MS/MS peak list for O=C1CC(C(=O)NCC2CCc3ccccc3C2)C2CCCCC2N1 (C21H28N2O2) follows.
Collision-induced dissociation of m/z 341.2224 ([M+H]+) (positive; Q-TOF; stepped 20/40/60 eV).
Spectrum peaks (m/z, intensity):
- +++ (above 30% of base peak): 341.223
- ++ (5-30%): 109.102 136.076 145.102 152.107 162.128 180.102 324.196
CCS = 181.0
